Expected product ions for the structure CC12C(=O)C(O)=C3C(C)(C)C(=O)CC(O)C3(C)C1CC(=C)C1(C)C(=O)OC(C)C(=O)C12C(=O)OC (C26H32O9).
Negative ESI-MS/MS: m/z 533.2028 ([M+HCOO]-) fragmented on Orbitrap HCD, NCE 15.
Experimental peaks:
- BIG PEAKS: 487.195 [C26H31O9-]
- MID-SIZE PEAKS: 455.169 [C25H27O8-] 411.142 [C23H23O7-]
